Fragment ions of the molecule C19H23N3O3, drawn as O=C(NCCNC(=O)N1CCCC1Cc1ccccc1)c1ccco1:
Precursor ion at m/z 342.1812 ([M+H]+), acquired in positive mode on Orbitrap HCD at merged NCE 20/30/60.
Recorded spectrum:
+++ [> 30 %]: 91.054 [C7H7+] 95.013 [C5H3O2+] 162.128 [C11H16N+] 188.107 [C12H14NO+]
++ [5–30 %]: 70.065 [C4H8N+] 117.070 [C9H9+] 137.071 [C7H9N2O+] 145.101 [C11H13+] 170.096 [C12H12N+] 181.061 [C8H9N2O3+]
+ [≤ 5 %]: 67.054 [C5H7+] 138.055 [C7H8NO2+] 143.085 [C11H11+] 160.112 [C11H14N+] 342.182 [C19H24N3O3+]
